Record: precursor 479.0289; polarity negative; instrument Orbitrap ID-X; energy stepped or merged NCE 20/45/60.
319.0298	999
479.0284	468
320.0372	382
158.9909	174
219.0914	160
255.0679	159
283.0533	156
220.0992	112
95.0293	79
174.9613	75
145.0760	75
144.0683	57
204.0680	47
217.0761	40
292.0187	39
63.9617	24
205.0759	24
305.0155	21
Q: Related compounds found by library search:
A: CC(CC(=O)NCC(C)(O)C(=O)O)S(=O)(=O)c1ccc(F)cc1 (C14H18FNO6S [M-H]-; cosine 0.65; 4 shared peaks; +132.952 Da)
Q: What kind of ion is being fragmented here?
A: [M-H]-
Q: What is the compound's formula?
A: C21H18ClFN2O4S2
Q: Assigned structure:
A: O=S(=O)(Nc1ccc2c(c1)N(S(=O)(=O)c1ccc(F)cc1)CCC2)c1ccccc1Cl
